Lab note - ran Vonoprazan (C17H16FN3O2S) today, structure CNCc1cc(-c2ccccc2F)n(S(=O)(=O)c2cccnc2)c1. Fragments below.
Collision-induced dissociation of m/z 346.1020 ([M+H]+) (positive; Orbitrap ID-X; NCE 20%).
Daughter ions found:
x = [315.0596,173.0636,188.0507,251.0977,78.0337,160.0556,189.0585,141.9958,126.0008]
relInt = [100,56,7,6,4,4,3,3,3]
annotation = ["C16H12FN2O2S+","","","","C5H4N+","C10H7FN+","","C5H4NO2S+","C5H4NOS+"]
